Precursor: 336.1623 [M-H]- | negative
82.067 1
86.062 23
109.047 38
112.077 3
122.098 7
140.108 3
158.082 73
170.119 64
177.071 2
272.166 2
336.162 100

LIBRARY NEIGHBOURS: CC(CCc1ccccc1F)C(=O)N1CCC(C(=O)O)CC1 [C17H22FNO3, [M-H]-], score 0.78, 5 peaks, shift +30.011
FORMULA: C18H24FNO4
PRECURSOR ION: C18H23FNO4-
FRAGMENTS: 170.119 C9H16NO2-; 158.082 C7H12NO3-; 122.098 C8H12N-; 109.047 C7H6F-; 86.062 C4H8NO-
RDBE: 7
SMILES: CC(CCc1ccccc1F)C(=O)N(CC(=O)O)C1CCOCC1
INSTRUMENT: Bruker timsTOF Pro 2
COLLISION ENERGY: stepped 20/40/60 eV
CCS: 181.8
